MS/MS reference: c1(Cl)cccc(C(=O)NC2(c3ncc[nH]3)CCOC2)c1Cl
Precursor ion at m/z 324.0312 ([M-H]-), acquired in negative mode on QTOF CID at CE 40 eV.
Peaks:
# big peaks
135.057 107.061
# mid-size peaks
133.041
# small peaks
187.968 106.055 105.045
Collision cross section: 169.7
